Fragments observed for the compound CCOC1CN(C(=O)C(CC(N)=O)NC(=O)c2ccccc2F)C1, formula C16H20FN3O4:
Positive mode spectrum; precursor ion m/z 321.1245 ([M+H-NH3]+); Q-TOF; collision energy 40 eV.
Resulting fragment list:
high [> 30 %] | 123.0245
mid [5–30 %] | 82.0290, 95.0295, 98.0609, 109.0755, 110.0244, 126.0541, 154.0863
Ion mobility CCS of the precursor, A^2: 172.7
